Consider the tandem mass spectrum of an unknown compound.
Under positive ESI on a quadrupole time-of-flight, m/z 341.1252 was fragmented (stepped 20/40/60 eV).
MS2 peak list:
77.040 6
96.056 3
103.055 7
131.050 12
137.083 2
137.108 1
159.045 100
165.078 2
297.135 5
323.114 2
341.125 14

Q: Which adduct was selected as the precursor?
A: [M+H]+
Q: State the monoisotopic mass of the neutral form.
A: 340.1172
Q: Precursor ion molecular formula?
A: C17H17N4O4+
Q: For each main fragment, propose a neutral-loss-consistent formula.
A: 297.135 C16H17N4O2+, 159.045 C10H7O2+, 131.050 C9H7O+, 103.055 C8H7+, 77.040 C6H5+
Q: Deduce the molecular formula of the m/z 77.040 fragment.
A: C6H5+
Q: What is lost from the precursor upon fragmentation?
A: CO2 (carbon dioxide) to 297.135
Q: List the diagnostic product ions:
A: 77.040 = phenyl
Q: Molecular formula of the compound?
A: C17H16N4O4
Q: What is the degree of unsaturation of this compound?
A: 12
Q: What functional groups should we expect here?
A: carboxylic acid, amide, benzene ring, furan
Q: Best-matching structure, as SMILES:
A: Cc1cccc2c(C(=O)N3Cc4nnc(C)n4CC3C(=O)O)coc12
